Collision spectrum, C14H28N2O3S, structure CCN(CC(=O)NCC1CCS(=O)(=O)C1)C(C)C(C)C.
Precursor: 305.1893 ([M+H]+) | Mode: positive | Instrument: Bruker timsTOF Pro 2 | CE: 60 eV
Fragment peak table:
strong (>30%): 133.032
medium (5-30%): 80.051 110.074 150.059
weak (<5%): 83.073 96.080 117.054 128.143
CCS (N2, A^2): 171.4
